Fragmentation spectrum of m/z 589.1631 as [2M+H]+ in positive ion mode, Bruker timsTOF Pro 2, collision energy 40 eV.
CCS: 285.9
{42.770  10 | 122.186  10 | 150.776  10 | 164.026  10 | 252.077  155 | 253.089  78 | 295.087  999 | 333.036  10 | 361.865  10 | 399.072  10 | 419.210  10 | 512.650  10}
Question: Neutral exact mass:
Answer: 294.0787
Question: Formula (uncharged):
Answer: C12H14N4O3S
Question: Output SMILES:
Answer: n1nc(-c2cccc(S(=O)(=O)N3CCCC3)c2)oc1N
